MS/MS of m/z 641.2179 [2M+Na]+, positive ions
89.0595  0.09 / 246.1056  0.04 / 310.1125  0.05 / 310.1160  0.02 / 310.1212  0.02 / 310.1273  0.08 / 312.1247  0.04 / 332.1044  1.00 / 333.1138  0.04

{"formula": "C14H19N3O3S", "groups": "sulfonamide, benzene ring, piperidine", "smiles": "CS(=O)(=O)NCC1CCCN(c2nc3ccccc3o2)C1", "instrument": "Bruker timsTOF Pro 2", "collision_energy": "40 eV", "ccs": "234.1"}
